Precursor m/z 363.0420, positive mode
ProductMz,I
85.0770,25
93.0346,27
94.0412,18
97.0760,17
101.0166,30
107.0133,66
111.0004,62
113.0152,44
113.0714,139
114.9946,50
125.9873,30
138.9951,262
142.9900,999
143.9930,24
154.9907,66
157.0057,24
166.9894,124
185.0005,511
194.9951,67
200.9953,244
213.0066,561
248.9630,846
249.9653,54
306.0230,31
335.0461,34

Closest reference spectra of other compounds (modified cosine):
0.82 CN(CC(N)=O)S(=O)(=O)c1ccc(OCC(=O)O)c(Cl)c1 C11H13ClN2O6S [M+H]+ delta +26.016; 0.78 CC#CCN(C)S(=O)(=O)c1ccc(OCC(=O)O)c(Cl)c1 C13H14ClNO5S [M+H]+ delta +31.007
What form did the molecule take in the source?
[M+H]+
Formula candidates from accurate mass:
C13H15ClN2O6S (+2.2 ppm), C22H7ClN4 (-3.3 ppm), C9H16F5O5PS (-8.0 ppm), C17H15O5PS (-8.4 ppm), C9H17ClFN4O4PS (-9.2 ppm); 167 CHNOPSFCl formulas within 10 ppm
Determine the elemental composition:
C13H15ClN2O6S
Structure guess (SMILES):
O=S(=O)(c1ccc(OCC(=O)O)c(Cl)c1)N1CC(=O)NC(C)C1
What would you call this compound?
2-{2-chloro-4-[(3-methyl-5-oxopiperazin-1-yl)sulfonyl]phenoxy}acetic acid
MS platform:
Bruker timsTOF Pro 2
Energy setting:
40 eV
CCS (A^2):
170.0
